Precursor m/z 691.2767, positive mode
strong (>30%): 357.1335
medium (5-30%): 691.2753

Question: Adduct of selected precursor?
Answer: [2M+Na]+
Question: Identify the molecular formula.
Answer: C19H18N4O2
Question: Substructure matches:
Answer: amide; lactam; benzene ring; pyrazole
Question: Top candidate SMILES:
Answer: CN(C(=O)c1cccc2cn[nH]c12)C1CCN(c2ccccc2)C1=O
Question: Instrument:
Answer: Bruker timsTOF Pro 2
Question: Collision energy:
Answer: 20/40/60 eV combined
Question: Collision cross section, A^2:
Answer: 246.8
